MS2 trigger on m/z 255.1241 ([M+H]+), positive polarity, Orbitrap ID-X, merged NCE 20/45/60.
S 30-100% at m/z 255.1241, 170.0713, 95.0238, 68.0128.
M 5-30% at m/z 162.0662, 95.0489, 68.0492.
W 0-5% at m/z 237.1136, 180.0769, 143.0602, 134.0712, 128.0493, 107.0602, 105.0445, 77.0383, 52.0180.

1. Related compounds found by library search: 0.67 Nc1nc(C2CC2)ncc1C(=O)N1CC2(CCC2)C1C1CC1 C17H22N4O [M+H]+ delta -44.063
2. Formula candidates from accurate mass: C14H14N4O (+0.2 ppm), C6H16ClFN8 (-0.9 ppm), C14H22S2 (+2.1 ppm), C11H23FOS2 (-2.4 ppm), C11H15FN4O2 (-4.3 ppm); 6 CHNOPSFCl formulas within 5 ppm
3. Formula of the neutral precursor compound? C14H14N4O
4. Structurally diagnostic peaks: 77.0383 = phenyl
5. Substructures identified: amide, benzene ring, pyrimidine
6. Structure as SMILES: Nc1nc(C2CC2)ncc1C(=O)Nc1ccccc1
